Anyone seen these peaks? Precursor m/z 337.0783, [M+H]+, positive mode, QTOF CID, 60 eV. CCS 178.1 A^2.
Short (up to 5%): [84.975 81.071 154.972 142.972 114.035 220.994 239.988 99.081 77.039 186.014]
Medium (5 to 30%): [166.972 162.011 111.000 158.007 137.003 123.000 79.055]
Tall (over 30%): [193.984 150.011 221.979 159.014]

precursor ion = C16H18ClN2O2S+
fragments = 221.979 C10H5ClNOS+, 193.984 C9H5ClNS+, 159.014 C9H5NS+
formula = C16H17ClN2O2S
groups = amide, benzene ring, thiazole, aryl chloride
smiles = Clc1ccc(-c2nc(C(=O)NC(C)C3CCCO3)cs2)cc1
